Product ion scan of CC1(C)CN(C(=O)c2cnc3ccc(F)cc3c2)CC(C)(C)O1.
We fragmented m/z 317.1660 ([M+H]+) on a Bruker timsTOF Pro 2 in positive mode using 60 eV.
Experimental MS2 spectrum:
-----
75.023[3]
101.039[19]
121.045[5]
126.035[7]
128.050[14] [C9H6N+]
146.041[77] [C9H5FN+]
148.056[100] [C9H7FN+]
154.040[3]
176.051[40] [C10H7FNO+]
203.062[4] [C11H8FN2O+]
-----
Ion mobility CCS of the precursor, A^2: 180.5
